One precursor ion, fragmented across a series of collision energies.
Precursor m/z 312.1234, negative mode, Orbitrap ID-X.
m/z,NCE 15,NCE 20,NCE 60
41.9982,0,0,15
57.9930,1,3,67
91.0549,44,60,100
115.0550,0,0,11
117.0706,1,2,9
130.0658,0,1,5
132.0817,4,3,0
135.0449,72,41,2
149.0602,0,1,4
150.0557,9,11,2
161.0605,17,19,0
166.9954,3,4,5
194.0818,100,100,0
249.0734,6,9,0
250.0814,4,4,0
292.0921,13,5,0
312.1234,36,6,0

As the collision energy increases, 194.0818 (C10H12NO3-) gives way to 91.0549 (C7H7-) as the dominant ion.
1. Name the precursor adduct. [M-H]-
2. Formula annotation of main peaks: 194.0818 C10H12NO3-, 161.0605 C10H9O2-, 150.0557 C8H8NO2-, 135.0449 C8H7O2-, 115.0550 C9H7-, 91.0549 C7H7-, 57.9930 CNO2-, 41.9982 CNO-
3. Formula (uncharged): C18H19NO4
4. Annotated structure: O=C(O)C(Cc1ccccc1)CN(O)C(=O)Cc1ccccc1
5. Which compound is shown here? CPA inhibitor
